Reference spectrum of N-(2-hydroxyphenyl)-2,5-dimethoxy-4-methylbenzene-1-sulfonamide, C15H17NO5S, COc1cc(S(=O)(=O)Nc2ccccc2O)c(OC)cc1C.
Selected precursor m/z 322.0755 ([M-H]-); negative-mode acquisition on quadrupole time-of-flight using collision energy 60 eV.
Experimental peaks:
# INTENSE
106.0429 [C7H6O-]
# MODERATE
135.0433 [C8H7O2-], 134.0400, 134.0360 [C8H6O2-], 121.0667
# FAINT
134.0476, 63.9626 [O2S-]
CCS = 170.8
